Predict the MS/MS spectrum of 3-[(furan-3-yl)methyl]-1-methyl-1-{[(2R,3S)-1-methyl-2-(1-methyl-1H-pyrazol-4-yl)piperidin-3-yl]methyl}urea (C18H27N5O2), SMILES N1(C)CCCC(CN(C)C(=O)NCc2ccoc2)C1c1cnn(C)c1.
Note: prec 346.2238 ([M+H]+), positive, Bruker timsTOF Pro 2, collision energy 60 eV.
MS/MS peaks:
strong (>30%): 95.061 135.092
medium (5-30%): 94.065 107.073 108.081 110.097 119.061 120.068
